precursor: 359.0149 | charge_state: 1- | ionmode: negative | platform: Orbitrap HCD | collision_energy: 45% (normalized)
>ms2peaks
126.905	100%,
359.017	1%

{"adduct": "[M-H]-", "neutral_mass": "360.0222", "formula": "C14H17IO3", "fragments": "126.905 I-", "smiles": "COC(=O)C(C)C(c1ccc(I)c(O)c1)C1CC1"}
